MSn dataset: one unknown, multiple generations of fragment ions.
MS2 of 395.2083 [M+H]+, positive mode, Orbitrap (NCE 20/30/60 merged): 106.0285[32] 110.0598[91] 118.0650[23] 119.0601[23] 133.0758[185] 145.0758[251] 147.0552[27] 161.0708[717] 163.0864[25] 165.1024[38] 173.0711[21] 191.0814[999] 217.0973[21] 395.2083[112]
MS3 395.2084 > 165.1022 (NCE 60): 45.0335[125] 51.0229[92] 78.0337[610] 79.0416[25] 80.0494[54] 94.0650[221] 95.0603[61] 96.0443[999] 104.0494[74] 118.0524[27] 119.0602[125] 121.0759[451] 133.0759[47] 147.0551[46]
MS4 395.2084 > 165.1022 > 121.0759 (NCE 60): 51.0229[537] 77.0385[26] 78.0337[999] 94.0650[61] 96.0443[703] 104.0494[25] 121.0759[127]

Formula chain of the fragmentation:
C22H27N4O3+ -(C13H14N2O2)-> C9H13N2O+ -(C2H4O)-> C7H9N2+
Provide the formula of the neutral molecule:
C22H26N4O3
Tentative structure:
Cc1ccc(N2CCCC(NC(=O)c3cccnc3N3CCOCC3)C2=O)cc1
